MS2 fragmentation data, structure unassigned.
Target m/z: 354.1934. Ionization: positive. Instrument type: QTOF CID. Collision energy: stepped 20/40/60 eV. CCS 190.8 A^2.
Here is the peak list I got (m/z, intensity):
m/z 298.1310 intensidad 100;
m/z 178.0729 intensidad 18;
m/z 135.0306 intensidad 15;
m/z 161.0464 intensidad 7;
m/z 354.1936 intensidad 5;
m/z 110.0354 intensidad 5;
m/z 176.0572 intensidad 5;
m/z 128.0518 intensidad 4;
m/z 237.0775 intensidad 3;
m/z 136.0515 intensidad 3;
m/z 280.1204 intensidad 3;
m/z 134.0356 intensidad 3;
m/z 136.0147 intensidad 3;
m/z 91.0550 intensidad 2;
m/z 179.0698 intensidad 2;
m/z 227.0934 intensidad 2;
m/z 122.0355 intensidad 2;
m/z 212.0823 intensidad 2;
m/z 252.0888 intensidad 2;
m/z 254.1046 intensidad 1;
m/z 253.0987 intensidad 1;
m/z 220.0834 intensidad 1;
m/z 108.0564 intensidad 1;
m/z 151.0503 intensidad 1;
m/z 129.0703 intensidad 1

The [M+H]+ assignment implies a neutral mass of 354.1934 - 1.0073 = 353.1861 Da.
Formula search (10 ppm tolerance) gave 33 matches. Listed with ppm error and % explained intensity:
C10H25FN9O2P +2.4 ppm, 69%
C19H23N5O2 +2.7 ppm, 96%
C19H31NOS2 +4.0 ppm, 85%
Fragment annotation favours C19H23N5O2, with a +2.7 ppm error and RDBE of 11.
Annotated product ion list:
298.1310 C15H16N5O2+, loss of butene (C4H8)
178.0729 C7H8N5O+, loss of C12H16O
176.0572 C7H6N5O+, loss of C12H18O
161.0464 C7H5N4O+, loss of C12H19NO
135.0306 C5H3N4O+, loss of C14H21NO
Best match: c1(N2CCOC(c3ccccc3)C2)nc2c(cnn2C(C)(C)C)c(=O)[nH]1 [C19H23N5O2]
